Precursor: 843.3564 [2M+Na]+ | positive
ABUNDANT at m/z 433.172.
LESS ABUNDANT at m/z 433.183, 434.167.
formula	C23H26N2O5
instrument	Bruker timsTOF Pro 2
collision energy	60 eV
ccs	281.6
